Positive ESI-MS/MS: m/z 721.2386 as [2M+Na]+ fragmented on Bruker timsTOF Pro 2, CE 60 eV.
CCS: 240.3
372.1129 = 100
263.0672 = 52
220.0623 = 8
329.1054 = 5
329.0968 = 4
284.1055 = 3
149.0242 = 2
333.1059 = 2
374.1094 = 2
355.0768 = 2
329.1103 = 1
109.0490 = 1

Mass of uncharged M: 349.1238. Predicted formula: C17H17F2N3O3. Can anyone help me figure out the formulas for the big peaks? 372.1129 C17H17F2N3NaO3+. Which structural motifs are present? amide; urea; benzene ring; aryl fluoride. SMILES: CC(NC(N)=O)C(=O)Nc1ccc(OCc2cccc(F)c2)c(F)c1.
